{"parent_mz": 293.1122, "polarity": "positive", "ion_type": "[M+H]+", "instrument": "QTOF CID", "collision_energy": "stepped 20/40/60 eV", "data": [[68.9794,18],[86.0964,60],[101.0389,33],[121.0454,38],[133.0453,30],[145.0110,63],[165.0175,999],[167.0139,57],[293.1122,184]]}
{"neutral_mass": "292.1046", "precursor_ion": "C15H18FN2OS+", "fragments": "165.0175 C9H6FS+, 145.0110 C9H5S+, 86.0964 C5H12N+", "formula": "C15H17FN2OS", "rdbe": "8", "groups": "urea, benzene ring, thiophene, aryl fluoride", "smiles": "c1cc2sc(CNC(=O)NC(C)C3CC3)cc2cc1F"}
